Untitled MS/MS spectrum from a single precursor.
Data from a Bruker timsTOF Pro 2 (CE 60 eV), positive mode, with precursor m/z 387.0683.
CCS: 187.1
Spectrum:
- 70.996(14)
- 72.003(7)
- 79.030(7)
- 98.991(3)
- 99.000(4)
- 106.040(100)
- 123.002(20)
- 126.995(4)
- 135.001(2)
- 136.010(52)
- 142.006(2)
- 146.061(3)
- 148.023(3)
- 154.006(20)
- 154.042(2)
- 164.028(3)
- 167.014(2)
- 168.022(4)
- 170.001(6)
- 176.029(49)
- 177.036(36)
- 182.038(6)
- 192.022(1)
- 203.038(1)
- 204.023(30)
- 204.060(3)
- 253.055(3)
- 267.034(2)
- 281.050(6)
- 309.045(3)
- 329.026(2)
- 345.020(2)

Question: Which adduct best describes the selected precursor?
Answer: [M+H]+
Question: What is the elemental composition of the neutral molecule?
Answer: C18H15ClN4O2S
Question: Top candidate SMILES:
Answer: Cc1nc(-c2ncccn2)sc1C(=O)N1CC(C)Oc2c(Cl)cccc21
